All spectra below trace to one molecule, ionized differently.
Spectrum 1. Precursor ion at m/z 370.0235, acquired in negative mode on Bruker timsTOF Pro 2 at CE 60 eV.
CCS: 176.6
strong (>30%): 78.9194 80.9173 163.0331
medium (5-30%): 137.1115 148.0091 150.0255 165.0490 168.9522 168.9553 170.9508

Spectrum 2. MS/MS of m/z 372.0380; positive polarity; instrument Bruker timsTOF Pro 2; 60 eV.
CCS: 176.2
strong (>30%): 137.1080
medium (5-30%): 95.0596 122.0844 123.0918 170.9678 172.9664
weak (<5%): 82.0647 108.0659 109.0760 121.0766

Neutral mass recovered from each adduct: 371.0308 from 370.0235 as [M-H]-, 371.0307 from 372.0380 as [M+H]+.
FORMULA	C14H18BrN3O2S
FRAGMENTS	from the [M+H]+ precursor, 170.9678 C6H6BrN+; 137.1080 C8H13N2+; 123.0918 C7H11N2+; 122.0844 C7H10N2+; 109.0760 C6H9N2+
SMILES	n1c(CC)c(S(=O)(=O)Nc2ccc(Br)cc2)c(CC)n1C
